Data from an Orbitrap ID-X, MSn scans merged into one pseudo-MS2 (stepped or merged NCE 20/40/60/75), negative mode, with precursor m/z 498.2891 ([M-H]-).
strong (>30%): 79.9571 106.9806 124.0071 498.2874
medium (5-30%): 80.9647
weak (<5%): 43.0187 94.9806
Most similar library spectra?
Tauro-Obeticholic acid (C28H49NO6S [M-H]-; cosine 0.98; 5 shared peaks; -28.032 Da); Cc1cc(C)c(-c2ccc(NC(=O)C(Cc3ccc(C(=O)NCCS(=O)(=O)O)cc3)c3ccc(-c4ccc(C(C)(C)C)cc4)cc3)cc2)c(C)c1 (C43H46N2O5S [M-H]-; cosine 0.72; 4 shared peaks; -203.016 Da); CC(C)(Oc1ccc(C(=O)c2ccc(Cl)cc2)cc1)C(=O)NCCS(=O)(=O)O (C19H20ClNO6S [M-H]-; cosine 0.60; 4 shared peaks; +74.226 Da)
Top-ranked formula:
C26H45NO6S
Which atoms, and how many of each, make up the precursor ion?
C26H44NO6S-
Likely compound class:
Lipids and lipid-like molecules > Steroids and steroid derivatives > Bile acids, alcohols and derivatives
Origin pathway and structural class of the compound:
Terpenoids / Steroids
Which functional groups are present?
amide, alcohol, sulfonic acid, steroid-type tetracycle
Annotation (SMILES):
CC(CCC(=O)NCCS(=O)(=O)O)C1CCC2C3C(O)CC4CC(O)CCC4(C)C3CCC12C
List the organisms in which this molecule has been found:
Homo sapiens
